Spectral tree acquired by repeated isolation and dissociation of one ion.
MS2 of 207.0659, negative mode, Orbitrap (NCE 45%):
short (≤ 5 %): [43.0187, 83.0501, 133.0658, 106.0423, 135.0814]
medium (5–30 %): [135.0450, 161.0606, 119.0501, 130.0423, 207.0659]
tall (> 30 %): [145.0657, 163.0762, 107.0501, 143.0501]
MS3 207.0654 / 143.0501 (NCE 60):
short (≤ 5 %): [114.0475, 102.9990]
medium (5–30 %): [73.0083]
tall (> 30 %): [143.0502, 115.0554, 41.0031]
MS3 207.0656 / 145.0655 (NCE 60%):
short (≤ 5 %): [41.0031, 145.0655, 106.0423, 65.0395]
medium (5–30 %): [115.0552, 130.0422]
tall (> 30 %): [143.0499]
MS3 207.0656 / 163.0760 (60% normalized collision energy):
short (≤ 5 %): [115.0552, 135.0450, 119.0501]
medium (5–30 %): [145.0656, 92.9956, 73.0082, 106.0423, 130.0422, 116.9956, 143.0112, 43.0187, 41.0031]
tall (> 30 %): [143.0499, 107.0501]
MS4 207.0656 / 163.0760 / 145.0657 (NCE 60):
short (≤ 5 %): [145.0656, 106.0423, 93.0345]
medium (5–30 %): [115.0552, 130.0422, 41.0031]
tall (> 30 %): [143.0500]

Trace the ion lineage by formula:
C11H11O4-, minus CH4O3 gives C10H7O-
C11H11O4-, minus CH2O3 gives C10H9O-
C11H11O4-, minus CO2 gives C10H11O2-, minus H2O gives C10H9O-
Adduct: [M-H]-
Formula: C11H12O4
Smiles: O=C(O)c1ccc2c(c1O)CCCC2O
